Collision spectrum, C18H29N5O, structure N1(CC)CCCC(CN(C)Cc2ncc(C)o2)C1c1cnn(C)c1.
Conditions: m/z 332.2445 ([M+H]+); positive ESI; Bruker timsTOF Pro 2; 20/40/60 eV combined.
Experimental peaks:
质荷比, 相对强度
96.0452, 100
139.0877, 88
206.1659, 7
332.2449, 9
Ion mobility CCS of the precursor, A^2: 178.7
